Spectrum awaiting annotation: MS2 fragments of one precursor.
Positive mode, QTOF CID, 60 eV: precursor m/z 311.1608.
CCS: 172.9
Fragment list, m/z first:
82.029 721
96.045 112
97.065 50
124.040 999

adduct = [M+H]+
neutral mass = 310.1529
precursor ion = C15H23N2O5+
formula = C15H22N2O5
smiles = CCOC(=O)C(NC(=O)c1nc(C)oc1C)C1CCOCC1
